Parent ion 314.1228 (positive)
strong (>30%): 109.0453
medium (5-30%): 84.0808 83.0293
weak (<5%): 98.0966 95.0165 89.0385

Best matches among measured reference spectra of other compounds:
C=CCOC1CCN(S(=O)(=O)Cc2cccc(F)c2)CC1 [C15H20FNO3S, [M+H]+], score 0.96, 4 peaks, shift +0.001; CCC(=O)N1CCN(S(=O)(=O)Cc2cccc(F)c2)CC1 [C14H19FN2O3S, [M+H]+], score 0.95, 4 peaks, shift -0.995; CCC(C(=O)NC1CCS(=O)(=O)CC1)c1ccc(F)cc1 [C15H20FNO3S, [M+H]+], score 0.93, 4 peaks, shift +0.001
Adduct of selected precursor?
[M+H]+
Candidate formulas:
C10H24ClN5S2 (-2.1 ppm), C15H20FNO3S (+2.3 ppm), C13H17F2N5S (-5.6 ppm); 38 CHNOPSFCl formulas within 10 ppm
Neutral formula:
C15H20FNO3S
Fragmentation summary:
109.0453 C7H6F+; 84.0808 C5H10N+
Do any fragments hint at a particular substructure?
109.0453 = fluorobenzyl
Any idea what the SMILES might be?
CC(CS(C)(=O)=O)N(C(=O)Cc1cccc(F)c1)C1CC1
Instrument:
Bruker timsTOF Pro 2
CE:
60 eV
Collision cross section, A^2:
166.4
